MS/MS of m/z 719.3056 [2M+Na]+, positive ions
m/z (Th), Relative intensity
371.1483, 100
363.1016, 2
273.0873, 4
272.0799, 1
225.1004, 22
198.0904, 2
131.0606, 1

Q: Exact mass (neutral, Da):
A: 348.1586
Q: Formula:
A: C20H20N4O2
Q: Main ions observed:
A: 371.1483 C20H20N4NaO2+, 225.1004 C12H14N2NaO+
Q: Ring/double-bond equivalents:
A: 13
Q: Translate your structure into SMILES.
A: O=C(c1cccc(NCc2noc(-c3ccccc3)n2)c1)N1CCCC1
Q: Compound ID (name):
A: N-[(5-phenyl-1,2,4-oxadiazol-3-yl)methyl]-3-(pyrrolidine-1-carbonyl)aniline
Q: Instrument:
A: Bruker timsTOF Pro 2
Q: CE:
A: stepped 20/40/60 eV
Q: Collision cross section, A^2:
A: 261.8
